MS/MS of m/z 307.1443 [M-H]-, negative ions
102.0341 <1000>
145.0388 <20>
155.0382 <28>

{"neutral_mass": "308.1525", "formula": "C19H20N2O2", "fragments": "102.0341 C7H4N-", "smiles": "Cc1cc2c(o1)CC(C)(C)CC2NC(=O)c1cccc(C#N)c1", "name": "3-cyano-N-(2,6,6-trimethyl-4,5,6,7-tetrahydro-1-benzofuran-4-yl)benzamide", "instrument": "Bruker timsTOF Pro 2", "collision_energy": "40 eV", "ccs": "192.4"}
